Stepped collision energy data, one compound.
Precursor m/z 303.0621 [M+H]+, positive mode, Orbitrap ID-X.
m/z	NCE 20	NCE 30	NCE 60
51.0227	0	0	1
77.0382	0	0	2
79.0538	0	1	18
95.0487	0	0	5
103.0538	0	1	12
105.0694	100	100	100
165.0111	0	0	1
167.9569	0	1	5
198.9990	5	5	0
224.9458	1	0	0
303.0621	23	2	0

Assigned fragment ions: 105.0694 C8H9+; 103.0538 C8H7+; 79.0538 C6H7+
Formula: C15H14N2OS2
Tentative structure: Cn1c(SCCc2ccccc2)nc2ccsc2c1=O
Name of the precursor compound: 3-methyl-2-[(2-phenylethyl)sulfanyl]-3H,4H-thieno[3,2-d]pyrimidin-4-one
